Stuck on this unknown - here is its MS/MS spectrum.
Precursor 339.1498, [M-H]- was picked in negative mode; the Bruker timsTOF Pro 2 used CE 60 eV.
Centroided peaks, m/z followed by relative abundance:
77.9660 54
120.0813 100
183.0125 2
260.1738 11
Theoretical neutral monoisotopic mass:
340.1569
Product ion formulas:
120.0813 C8H10N-; 77.9660 NO2S-
Which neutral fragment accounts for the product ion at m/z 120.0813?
C7H13N3O3S
Elemental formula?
C15H24N4O3S
Compute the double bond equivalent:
6
Give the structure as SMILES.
Cc1cc(C)cc(NC(=O)CN2CCCN(S(N)(=O)=O)CC2)c1
Identify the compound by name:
N-(3,5-dimethylphenyl)-2-(4-sulfamoyl-1,4-diazepan-1-yl)acetamide
